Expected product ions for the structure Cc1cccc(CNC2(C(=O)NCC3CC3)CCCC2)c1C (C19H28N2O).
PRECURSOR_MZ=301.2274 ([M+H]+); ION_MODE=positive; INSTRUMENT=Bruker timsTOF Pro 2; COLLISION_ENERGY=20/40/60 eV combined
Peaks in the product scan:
[
• (301.228,10%)
• (202.160,14%)
• (119.086,100%)
• (117.070,5%)
• (104.062,4%)
• (103.055,4%)
• (91.055,16%)
• (77.039,3%)
]
